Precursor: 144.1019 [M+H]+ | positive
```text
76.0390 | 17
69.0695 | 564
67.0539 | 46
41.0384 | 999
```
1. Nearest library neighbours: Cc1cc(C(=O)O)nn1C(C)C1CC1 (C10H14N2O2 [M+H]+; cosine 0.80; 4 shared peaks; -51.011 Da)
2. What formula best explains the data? C7H13NO2
3. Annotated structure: C1CCCC1NCC(=O)O
4. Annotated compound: 2-(cyclopentylamino)acetic acid
5. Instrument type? Orbitrap ID-X
6. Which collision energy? NCE 60%
